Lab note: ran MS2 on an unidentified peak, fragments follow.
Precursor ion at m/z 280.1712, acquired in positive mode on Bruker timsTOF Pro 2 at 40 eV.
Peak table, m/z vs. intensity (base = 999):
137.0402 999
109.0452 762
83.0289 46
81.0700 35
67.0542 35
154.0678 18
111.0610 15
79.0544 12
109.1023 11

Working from [M+H]+: M = 280.1712 - 1.0073 = 279.1639 Da.
Even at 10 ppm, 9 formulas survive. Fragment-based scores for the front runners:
C16H22FNO2 +1.7 ppm, 100%
C11H23ClFN5 +4.7 ppm, 57%
C8H21N7O4 -5.7 ppm, 57%
C19H21NO +5.8 ppm, 56%
m/z 109.0452 fits C7H6F+ from C16H22FNO2 but has no sub-formula in C8H21N7O4.
Best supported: C16H22FNO2, mass error +1.7 ppm, RDBE 6.
How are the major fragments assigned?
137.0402 C8H6FO+, loss of C8H17NO
109.0452 C7H6F+, loss of C9H17NO2; fluorobenzyl
81.0700 C6H9+, loss of C10H14FNO2
67.0542 C5H7+, loss of C11H16FNO2
Structural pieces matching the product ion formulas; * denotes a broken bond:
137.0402 *C(=O)c1cc(F)ccc1C
109.0452 *c1cc(F)ccc1C
Taken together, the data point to 5-fluoro-2-methyl-N-[2-(2-methyloxan-4-yl)ethyl]benzamide (C16H22FNO2; N(CCC1CCOC(C)C1)C(=O)c1cc(F)ccc1C).
